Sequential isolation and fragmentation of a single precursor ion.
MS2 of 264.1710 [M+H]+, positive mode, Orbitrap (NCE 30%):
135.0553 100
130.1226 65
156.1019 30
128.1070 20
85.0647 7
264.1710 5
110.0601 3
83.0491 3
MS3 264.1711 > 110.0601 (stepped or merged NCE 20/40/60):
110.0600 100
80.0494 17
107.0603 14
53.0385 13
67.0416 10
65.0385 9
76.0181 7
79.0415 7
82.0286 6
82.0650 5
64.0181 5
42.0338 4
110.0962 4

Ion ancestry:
C14H22N3O2+ -(C8H14N2O)-> C6H8NO+
1. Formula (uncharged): C14H21N3O2
2. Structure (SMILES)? CCN(CC1CCCO1)C(=O)Nc1ccncc1C
